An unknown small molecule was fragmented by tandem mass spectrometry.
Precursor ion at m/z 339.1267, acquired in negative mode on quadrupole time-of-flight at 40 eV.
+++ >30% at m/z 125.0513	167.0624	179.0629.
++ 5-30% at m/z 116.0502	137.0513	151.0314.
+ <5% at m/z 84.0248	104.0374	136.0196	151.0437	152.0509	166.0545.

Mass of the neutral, [M-H]- basis: 339.1267 + 1.0073 = 340.1340 Da
Accurate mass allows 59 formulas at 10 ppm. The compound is C18H17FN4O2 (+1.2 ppm, 12 rings plus double bonds).
Assigned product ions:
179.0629 C9H8FN2O-, loss of C9H8N2O
167.0624 C8H8FN2O-, loss of C10H8N2O
151.0314 C7H4FN2O-, loss of C11H12N2O
137.0513 C7H6FN2-, loss of C11H10N2O2
125.0513 C6H6FN2-, loss of C12H10N2O2
116.0502 C8H6N-, loss of C10H10FN3O2
Cleavage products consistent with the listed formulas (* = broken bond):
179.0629 *CNc1cc(NC(C)=O)ccc1F
167.0624 *Nc1cc(NC(C)=O)ccc1F
151.0314 *Nc1cc(NC(*)=O)ccc1F
137.0513 *CNc1cc(N*)ccc1F
Formula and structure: C18H17FN4O2; C(c1ccccc1)c1nnc(CNc2cc(NC(C)=O)ccc2F)o1
